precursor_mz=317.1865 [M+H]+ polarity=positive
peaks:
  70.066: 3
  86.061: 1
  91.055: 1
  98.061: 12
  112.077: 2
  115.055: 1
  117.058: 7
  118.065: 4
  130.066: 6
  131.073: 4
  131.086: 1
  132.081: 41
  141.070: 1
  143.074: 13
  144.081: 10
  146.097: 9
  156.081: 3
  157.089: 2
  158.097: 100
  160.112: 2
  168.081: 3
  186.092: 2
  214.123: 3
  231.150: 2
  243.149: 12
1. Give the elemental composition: C18H24N2O3
2. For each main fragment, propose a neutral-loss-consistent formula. 158.097 C11H12N+; 143.074 C10H9N+; 132.081 C9H10N+
3. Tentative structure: CCOCC(=O)N1CC(CCN2CCCC2=O)c2ccccc21
4. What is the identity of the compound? 1-{2-[1-(2-ethoxyacetyl)-2,3-dihydro-1H-indol-3-yl]ethyl}pyrrolidin-2-one
5. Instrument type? Bruker timsTOF Pro 2
6. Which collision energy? 40 eV
7. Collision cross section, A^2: 169.2
